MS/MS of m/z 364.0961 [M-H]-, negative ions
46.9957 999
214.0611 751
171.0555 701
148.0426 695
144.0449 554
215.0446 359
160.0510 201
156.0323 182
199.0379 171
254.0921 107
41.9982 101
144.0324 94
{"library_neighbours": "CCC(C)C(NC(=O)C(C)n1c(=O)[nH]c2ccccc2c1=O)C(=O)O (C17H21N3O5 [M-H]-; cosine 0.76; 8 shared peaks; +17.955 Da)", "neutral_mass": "365.1045", "formula": "C16H19N3O5S", "fragments": "214.0611 C11H8N3O2-; 171.0555 C10H7N2O-; 46.9957 CH3S-", "smiles": "CSCCC(NC(=O)C(C)n1c(=O)[nH]c2ccccc2c1=O)C(=O)O", "name": "EiM07-17664", "instrument": "Orbitrap ID-X, MSn scans merged into one pseudo-MS2", "collision_energy": "merged NCE 20/30/40/60"}
